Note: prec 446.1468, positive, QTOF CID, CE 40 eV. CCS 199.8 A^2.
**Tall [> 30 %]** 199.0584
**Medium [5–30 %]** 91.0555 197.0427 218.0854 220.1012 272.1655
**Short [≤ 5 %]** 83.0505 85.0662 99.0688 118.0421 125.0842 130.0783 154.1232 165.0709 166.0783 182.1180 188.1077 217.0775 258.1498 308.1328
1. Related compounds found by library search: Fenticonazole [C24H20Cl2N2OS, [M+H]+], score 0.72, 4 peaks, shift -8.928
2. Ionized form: [M+H]+
3. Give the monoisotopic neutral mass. 445.1382
4. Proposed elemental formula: C23H27NO4S2
5. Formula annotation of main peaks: 218.0854 C9H16NO3S+, 199.0584 C13H11S+, 91.0555 C7H7+
6. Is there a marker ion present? 91.0555 = benzyl/tropylium
7. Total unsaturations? 11
8. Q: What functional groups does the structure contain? amide; sulfone; thioether; benzene ring
9. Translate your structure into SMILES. O=C(C(Sc1ccccc1)c1ccccc1)N(CC1CCCO1)C1CCS(=O)(=O)C1
